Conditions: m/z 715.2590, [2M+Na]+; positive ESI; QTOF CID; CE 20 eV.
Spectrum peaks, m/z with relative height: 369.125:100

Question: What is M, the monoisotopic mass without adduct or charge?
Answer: 346.1351
Question: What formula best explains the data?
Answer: C18H22N2O3S
